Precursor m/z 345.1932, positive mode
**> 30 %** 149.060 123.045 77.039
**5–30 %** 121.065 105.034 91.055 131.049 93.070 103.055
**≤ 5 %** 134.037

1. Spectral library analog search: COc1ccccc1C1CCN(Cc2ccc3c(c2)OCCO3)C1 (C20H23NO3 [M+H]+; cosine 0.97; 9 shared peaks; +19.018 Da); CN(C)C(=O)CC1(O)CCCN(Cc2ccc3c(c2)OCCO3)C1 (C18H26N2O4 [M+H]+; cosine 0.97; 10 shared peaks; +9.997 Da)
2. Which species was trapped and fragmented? [M+H]+
3. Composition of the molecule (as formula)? C18H24N4O3
4. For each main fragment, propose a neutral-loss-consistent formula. 149.060 C9H9O2+, 123.045 C7H7O2+, 121.065 C8H9O+, 105.034 C7H5O+, 77.039 C6H5+
5. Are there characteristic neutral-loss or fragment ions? 91.055 = benzyl/tropylium, 77.039 = phenyl
6. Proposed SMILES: Cn1cnnc1CC1(O)CCCN(Cc2ccc3c(c2)OCCO3)C1
7. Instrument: Bruker timsTOF Pro 2
8. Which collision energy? 60 eV
9. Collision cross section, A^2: 181.6
